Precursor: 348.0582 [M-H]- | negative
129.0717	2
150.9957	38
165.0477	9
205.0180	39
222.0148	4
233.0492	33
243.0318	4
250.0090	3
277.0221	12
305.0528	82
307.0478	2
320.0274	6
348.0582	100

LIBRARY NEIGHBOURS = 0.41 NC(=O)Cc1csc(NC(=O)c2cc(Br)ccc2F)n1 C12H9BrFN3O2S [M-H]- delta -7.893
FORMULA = C16H16ClN3O2S
FRAGMENTS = 320.0274 C14H11ClN3O2S-, 305.0528 C15H14ClN2OS-, 277.0221 C13H10ClN2OS-, 165.0477 C10H10Cl-, 150.9957 C8H4ClO-
NAME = N-[4-(carbamoylmethyl)-1,3-thiazol-2-yl]-1-(4-chlorophenyl)cyclobutane-1-carboxamide
SMILES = NC(=O)Cc1csc(NC(=O)C2(c3ccc(Cl)cc3)CCC2)n1
INSTRUMENT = Bruker timsTOF Pro 2
COLLISION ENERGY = stepped 20/40/60 eV
CCS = 186.0
